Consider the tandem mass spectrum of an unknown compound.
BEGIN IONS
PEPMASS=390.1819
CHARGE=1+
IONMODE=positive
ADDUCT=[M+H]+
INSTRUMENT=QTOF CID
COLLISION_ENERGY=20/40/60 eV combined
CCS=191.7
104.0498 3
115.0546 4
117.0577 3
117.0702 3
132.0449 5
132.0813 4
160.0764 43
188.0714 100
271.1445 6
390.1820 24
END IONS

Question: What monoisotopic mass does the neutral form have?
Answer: 389.1739
Question: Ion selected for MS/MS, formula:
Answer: C23H24N3O3+
Question: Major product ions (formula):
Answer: 271.1445 C16H19N2O2+, 188.0714 C11H10NO2+, 160.0764 C10H10NO+
Question: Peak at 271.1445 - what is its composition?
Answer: C16H19N2O2+
Question: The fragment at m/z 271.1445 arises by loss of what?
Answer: C7H5NO
Question: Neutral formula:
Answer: C23H23N3O3
Question: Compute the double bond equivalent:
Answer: 14
Question: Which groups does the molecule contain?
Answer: amide; lactam; benzene ring; piperidine
Question: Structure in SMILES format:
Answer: c1ccc(N2CCCC2=O)cc1C(=O)N1CCCCC1c1nc2ccccc2o1
